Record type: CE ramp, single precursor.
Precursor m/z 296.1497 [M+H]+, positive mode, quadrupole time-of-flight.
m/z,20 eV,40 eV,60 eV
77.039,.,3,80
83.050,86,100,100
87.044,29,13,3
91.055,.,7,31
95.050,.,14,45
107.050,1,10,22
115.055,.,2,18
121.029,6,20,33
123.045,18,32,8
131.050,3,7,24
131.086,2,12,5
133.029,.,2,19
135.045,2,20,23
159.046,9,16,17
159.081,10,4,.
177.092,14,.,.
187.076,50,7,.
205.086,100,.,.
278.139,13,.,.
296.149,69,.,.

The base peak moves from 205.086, C12H13O3+, at the lowest energy to 83.050, C5H7O+, at the highest.
1. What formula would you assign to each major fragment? 278.139 C15H20NO4+, 205.086 C12H13O3+, 187.076 C12H11O2+, 177.092 C11H13O2+, 159.081 C11H11O+, 159.046 C10H7O2+, 135.045 C8H7O2+, 133.029 C8H5O2+
2. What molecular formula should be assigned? C15H21NO5
3. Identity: N-(2,3-dihydroxypropyl)-2-[(oxolan-2-yl)methoxy]benzamide
4. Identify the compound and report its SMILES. O=C(NCC(O)CO)c1ccccc1OCC1CCCO1
